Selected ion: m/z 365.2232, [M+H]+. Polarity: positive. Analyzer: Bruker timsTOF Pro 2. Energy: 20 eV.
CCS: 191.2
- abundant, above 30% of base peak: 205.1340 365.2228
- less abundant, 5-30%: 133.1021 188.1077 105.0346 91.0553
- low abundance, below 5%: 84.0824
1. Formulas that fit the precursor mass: C23H28N2O2 (+2.3 ppm), C18H29ClN6 (+4.7 ppm), C18H28F4N2O (+5.9 ppm), C28H28 (-8.7 ppm); 33 CHNOPSFCl formulas within 10 ppm
2. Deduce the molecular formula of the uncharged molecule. C23H28N2O2
3. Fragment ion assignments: 205.1340 C12H17N2O+, 188.1077 C12H14NO+, 133.1021 C10H13+, 105.0346 C7H5O+, 91.0553 C7H7+
4. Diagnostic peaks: 105.0346 = benzoyl; 91.0553 = benzyl/tropylium; 84.0824 = tetrahydropyridinium (piperidine type)
5. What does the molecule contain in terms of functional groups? amide, benzene ring, piperidine
6. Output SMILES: CC(C)C(C(=O)NC1CCN(C(=O)c2ccccc2)CC1)c1ccccc1
